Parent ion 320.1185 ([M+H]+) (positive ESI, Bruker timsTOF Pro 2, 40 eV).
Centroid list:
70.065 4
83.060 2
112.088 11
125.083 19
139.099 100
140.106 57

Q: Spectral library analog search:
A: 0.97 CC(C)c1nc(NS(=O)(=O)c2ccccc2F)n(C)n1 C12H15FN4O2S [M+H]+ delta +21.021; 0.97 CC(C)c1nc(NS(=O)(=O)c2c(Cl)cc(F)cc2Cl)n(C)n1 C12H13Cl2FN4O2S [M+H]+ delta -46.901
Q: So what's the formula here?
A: C14H17N5O2S
Q: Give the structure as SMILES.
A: Cc1cc(C#N)ccc1S(=O)(=O)Nc1nc(C(C)C)nn1C
